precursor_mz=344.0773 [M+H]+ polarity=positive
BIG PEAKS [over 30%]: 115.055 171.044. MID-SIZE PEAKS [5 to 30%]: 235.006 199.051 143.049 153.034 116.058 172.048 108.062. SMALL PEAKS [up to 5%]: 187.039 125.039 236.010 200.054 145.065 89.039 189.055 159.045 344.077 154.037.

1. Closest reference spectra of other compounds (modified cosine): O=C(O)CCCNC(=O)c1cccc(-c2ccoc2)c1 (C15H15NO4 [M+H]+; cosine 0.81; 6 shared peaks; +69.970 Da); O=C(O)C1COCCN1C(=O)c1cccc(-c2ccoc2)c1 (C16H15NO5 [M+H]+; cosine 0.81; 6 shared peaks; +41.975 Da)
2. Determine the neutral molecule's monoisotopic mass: 343.0690
3. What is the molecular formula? C15H15F2NO4S
4. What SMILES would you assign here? CCN(CC(F)F)S(=O)(=O)c1cccc2c(C(=O)O)cccc12
5. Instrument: Bruker timsTOF Pro 2
6. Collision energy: 20/40/60 eV combined
